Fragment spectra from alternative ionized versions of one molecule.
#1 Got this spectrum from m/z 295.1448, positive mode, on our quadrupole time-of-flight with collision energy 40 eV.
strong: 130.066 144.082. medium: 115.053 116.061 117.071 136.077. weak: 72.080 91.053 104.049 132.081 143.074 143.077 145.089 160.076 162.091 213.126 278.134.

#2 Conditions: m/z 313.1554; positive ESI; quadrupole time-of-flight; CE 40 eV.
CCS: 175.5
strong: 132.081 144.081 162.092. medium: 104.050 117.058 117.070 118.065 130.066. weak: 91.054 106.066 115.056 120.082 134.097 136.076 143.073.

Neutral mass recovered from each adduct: 312.1481 from 295.1448 as [M+H-H2O]+; 312.1481 from 313.1554 as [M+H]+.
- Which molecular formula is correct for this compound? C18H20N2O3
- Fragment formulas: from the [M+H]+ precursor, 162.092 C10H12NO+; 144.081 C10H10N+; 132.081 C9H10N+; 130.066 C9H8N+; 117.070 C9H9+
- In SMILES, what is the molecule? COc1cccc(NC(=O)CN2CC(O)Cc3ccccc32)c1
